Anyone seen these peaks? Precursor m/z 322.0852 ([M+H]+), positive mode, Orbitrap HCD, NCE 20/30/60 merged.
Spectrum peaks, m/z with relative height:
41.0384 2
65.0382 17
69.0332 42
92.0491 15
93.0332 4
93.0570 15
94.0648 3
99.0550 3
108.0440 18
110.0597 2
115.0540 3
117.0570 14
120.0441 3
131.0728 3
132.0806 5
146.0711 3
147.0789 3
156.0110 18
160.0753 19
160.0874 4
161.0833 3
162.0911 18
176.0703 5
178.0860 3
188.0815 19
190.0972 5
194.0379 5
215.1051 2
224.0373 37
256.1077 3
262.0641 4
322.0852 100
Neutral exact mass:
321.0783
The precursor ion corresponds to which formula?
C14H16N3O4S+
Formula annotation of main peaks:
224.0373 C10H10NO3S+, 162.0911 C10H12NO+, 160.0753 C10H10NO+, 156.0110 C6H6NO2S+, 117.0570 C8H7N+, 93.0570 C6H7N+, 92.0491 C6H6N+, 69.0332 C4H5O+
m/z 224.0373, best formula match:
C10H10NO3S+
Seeing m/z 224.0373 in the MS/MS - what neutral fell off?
C4H6N2O
Formula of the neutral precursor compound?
C14H15N3O4S
Degrees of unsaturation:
9
functional_groups:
amide; aniline nitrogen; sulfonamide; benzene ring
Proposed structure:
Cc1cc(NS(=O)(=O)c2ccc(NC(=O)C3CC3)cc2)no1
